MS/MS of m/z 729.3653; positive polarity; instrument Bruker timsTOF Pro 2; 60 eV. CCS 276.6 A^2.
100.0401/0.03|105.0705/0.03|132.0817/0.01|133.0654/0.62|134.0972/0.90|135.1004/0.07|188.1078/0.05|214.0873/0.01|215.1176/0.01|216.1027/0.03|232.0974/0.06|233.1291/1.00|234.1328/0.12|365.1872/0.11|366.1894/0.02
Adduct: [2M+H]+
Neutral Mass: 364.1787
Formula: C22H24N2O3
Fragments: 365.1872 C22H25N2O3+; 233.1291 C13H17N2O2+; 232.0974 C13H14NO3+; 188.1078 C12H14NO+; 134.0972 C9H12N+; 133.0654 C9H9O+; 105.0705 C8H9+; 100.0401 C4H6NO2+
Name: 1-(2,3-dimethylphenyl)-N-(2-hydroxy-2,3-dihydro-1H-inden-1-yl)-5-oxopyrrolidine-3-carboxamide
Smiles: Cc1cccc(N2CC(C(=O)NC3c4ccccc4CC3O)CC2=O)c1C
